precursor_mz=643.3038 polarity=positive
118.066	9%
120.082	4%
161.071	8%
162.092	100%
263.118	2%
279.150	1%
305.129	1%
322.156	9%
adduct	[2M+H]+
formula	C19H19N3O2
fragments	322.156 C19H20N3O2+, 162.092 C10H12NO+, 161.071 C9H9N2O+, 120.082 C8H10N+, 118.066 C8H8N+
groups	amide; benzene ring; indole
smiles	N(C(=O)c1cc2ccccc2[nH]1)C(C)c1cccc(NC(C)=O)c1
name	N-[1-(3-acetamidophenyl)ethyl]-1H-indole-2-carboxamide
instrument	Bruker timsTOF Pro 2
collision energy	40 eV
ccs	242.5
